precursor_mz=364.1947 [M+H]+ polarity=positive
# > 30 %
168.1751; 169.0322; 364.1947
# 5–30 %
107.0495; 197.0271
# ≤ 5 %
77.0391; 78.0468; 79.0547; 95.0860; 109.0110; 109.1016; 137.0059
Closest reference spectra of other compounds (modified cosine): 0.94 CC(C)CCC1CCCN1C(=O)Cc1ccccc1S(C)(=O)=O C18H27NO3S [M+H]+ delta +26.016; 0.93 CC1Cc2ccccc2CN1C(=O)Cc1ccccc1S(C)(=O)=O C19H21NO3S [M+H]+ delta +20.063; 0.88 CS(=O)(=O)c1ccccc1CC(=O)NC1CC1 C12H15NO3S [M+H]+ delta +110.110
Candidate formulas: C17H30FNO4S (-1.5 ppm), C20H29NO3S (+1.7 ppm), C15H30ClN5OS (+4.0 ppm), C17H33NO3S2 (-7.6 ppm); 40 CHNOPSFCl formulas within 10 ppm
What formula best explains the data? C20H29NO3S
Major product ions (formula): 197.0271 C9H9O3S+, 169.0322 C8H9O2S+, 168.1751 C11H22N+, 107.0495 C7H7O+, 95.0860 C7H11+
What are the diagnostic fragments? 77.0391 = phenyl
Functional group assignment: amide; sulfone; benzene ring; piperidine
Please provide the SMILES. CC1CCN(C(=O)Cc2ccccc2S(C)(=O)=O)CC12CCCCC2
MS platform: Bruker timsTOF Pro 2
CE: 20/40/60 eV combined
CCS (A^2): 185.2
